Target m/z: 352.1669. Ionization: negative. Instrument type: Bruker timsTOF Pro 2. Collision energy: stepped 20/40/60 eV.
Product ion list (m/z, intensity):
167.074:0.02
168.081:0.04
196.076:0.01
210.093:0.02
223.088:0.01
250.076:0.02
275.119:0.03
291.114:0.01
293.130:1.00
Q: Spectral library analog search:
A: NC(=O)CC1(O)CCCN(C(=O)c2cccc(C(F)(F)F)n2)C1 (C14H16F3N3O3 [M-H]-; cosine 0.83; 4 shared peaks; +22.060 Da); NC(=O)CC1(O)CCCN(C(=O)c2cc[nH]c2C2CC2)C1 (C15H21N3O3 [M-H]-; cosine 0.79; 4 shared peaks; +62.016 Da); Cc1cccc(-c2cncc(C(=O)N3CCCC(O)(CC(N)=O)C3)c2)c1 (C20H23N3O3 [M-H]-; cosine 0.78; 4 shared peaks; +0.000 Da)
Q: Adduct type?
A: [M-H]-
Q: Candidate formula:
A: C20H23N3O3
Q: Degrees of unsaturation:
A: 11
Q: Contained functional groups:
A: amide, alcohol, aniline nitrogen, benzene ring, piperidine
Q: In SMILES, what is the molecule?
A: NC(=O)CC1(O)CCCN(C(=O)c2cccc(Nc3ccccc3)c2)C1
